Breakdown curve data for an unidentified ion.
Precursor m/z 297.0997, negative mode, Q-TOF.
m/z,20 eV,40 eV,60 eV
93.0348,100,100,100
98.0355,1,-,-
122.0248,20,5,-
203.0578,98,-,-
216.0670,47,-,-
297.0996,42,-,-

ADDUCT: [M-H]-
FRAGMENTS: 216.0670 C12H10NO3-; 203.0578 C9H7N4O2-; 122.0248 C6H4NO2-; 93.0348 C6H5O-
FORMULA: C15H14N4O3
SMILES: O=C(NCc1c[nH]nn1)c1occc1COc1ccccc1
